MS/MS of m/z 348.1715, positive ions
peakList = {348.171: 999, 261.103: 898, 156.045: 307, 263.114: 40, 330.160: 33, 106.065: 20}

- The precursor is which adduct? [M+H]+
- Candidate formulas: C21H21N3O2 (+2.4 ppm), C15H26ClN3O4 (+8.8 ppm), C19H20F3N3 (+9.5 ppm); 52 CHNOPSFCl formulas within 10 ppm
- Molecular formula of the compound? C21H21N3O2
- What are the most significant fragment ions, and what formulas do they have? 330.160 C21H20N3O+, 261.103 C17H13N2O+, 156.045 C10H6NO+
- Which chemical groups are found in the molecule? amide; tertiary amine; benzene ring; pyridine; morpholine
- Please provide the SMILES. O=C(Nc1cccc(CN2CCOCC2)c1)c1cccc2cccnc12
- Which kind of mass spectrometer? Bruker timsTOF Pro 2
- CE: 20 eV
- CCS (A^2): 188.0
